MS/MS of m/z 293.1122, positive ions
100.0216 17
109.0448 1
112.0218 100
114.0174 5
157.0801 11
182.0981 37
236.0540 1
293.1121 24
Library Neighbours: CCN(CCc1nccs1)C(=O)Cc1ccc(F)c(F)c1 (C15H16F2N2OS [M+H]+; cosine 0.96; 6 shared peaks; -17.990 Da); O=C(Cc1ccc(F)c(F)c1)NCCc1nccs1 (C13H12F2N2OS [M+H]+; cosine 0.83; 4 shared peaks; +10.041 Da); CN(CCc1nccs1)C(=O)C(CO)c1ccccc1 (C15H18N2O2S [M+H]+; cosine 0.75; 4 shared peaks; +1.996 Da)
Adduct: [M+H]+
Candidate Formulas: C15H17FN2OS (+1.2 ppm), C9H19F3N2O3S (-6.6 ppm), C6H16F3N6O2P (+8.5 ppm), C15H14F2N2O2 (+8.9 ppm); 38 CHNOPSFCl formulas within 10 ppm
Formula: C15H17FN2OS
Fragments: 182.0981 C10H13FNO+, 112.0218 C5H6NS+, 100.0216 C4H6NS+
Rdbe: 8
Smiles: CCN(CCc1nccs1)C(=O)Cc1cccc(F)c1
Name: N-ethyl-2-(3-fluorophenyl)-N-[2-(1,3-thiazol-2-yl)ethyl]acetamide
Instrument: Bruker timsTOF Pro 2
Collision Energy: 20 eV
Ccs: 163.0
